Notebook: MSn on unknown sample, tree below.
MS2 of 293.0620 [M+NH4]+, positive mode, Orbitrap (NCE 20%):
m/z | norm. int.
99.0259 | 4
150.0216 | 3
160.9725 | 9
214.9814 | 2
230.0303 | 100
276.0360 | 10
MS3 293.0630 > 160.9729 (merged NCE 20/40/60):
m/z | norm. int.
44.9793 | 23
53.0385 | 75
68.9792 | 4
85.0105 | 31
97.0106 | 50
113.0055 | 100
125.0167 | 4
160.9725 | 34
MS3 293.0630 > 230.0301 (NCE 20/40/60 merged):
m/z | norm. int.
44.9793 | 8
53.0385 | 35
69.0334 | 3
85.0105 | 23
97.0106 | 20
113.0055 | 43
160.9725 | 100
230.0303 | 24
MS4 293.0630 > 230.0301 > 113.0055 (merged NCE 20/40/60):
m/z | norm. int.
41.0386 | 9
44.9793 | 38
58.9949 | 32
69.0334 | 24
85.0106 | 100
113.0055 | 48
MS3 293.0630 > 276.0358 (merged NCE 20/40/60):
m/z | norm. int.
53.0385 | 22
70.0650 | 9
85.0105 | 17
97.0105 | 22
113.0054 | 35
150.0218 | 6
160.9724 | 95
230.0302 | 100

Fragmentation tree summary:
C10H17N2O4S2+ -(C5H12N2O2)-> C5H5O2S2+
C10H17N2O4S2+ -(CH5NO2)-> C9H12NO2S2+
C10H17N2O4S2+ -(H3N)-> C10H14NO4S2+
- Formula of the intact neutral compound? C10H13NO4S2
- Which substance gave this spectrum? 1-[(5-methylthiophen-2-yl)sulfonyl]pyrrolidine-2-carboxylic acid
- Give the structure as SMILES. C1CC(C(=O)O)N(S(=O)(=O)c2ccc(C)s2)C1
